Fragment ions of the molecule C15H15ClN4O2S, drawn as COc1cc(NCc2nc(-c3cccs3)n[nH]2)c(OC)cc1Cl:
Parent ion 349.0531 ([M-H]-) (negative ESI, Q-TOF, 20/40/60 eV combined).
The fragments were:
155.9855	29
163.0207	16
170.0359	9
269.0485	10
297.0451	35	C14H9N4O2S-
319.0046	19	C13H8ClN4O2S-
334.0291	38	C14H11ClN4O2S-
349.0525	100	C15H14ClN4O2S-
